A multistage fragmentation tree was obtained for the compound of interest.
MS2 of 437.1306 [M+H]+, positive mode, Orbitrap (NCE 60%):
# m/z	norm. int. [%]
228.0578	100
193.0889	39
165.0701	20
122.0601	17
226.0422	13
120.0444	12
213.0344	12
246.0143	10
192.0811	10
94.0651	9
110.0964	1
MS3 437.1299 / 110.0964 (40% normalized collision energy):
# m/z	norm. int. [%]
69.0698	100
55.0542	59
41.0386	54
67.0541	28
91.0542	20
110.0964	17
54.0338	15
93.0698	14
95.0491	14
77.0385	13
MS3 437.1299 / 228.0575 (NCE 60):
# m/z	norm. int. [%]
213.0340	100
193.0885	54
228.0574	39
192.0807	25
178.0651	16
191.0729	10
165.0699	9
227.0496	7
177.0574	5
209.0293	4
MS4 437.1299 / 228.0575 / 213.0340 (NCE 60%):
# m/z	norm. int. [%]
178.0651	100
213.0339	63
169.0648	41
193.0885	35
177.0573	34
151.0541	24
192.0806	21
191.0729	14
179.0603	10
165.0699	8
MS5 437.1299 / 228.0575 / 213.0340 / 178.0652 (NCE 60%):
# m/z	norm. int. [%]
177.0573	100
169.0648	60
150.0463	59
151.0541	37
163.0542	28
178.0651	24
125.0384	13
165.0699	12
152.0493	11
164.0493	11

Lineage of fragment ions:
C21H26ClN2O4S+, minus C14H14ClNO4S gives C7H12N+
C21H26ClN2O4S+, minus C7H15NO4S gives C14H11ClN+, minus CH3 gives C13H8ClN+, minus Cl gives C13H8N+
Formula	C21H25ClN2O4S
Name	Tianeptine
Smiles	CN1c2ccccc2C(NCCCCCCC(=O)O)c2ccc(Cl)cc2S1(=O)=O
